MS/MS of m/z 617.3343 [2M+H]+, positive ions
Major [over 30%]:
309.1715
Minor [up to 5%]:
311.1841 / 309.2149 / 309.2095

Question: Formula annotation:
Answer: C18H20N4O
Question: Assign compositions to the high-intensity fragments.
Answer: 309.1715 C18H21N4O+
Question: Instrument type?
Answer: Bruker timsTOF Pro 2
Question: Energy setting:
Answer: 40 eV
Question: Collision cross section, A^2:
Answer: 258.9
